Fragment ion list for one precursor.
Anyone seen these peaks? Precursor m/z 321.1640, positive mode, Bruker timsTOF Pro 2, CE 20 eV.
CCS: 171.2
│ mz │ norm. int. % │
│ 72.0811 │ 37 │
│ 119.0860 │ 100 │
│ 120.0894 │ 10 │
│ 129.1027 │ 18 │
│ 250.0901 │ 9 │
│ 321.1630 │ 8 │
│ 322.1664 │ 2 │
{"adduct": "[M+H]+", "neutral_mass": "320.1558", "precursor_ion": "C17H25N2O2S+", "fragments": "250.0901 C13H16NO2S+; 129.1027 C6H13N2O+; 119.0860 C9H11+; 72.0811 C4H10N+", "neutral_losses": "C4H9N (pyrrolidine) to 250.0901", "formula": "C17H24N2O2S", "rdbe": "7", "groups": "amide; thioether; benzene ring; pyrrolidine", "smiles": "Cc1ccc(C)c(CSCC(=O)NCC(=O)N2CCCC2)c1"}
